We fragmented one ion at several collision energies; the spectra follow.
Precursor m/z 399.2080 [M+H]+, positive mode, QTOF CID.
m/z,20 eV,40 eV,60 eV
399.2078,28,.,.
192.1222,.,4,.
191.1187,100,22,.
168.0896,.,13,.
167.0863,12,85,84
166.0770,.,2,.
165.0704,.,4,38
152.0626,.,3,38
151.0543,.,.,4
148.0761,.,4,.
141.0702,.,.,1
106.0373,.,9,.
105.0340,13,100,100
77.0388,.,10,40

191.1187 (C11H15N2O+) rules the low-energy spectrum, and 105.0340 (C7H5O+) rules the high-energy one.
fragments: 191.1187 C11H15N2O+; 167.0863 C13H11+; 165.0704 C13H9+; 105.0340 C7H5O+; 77.0388 C6H5+
formula: C26H26N2O2
name: 1-(4-benzoylpiperazin-1-yl)-3,3-diphenylpropan-1-one
smiles: O=C(CC(c1ccccc1)c1ccccc1)N1CCN(C(=O)c2ccccc2)CC1
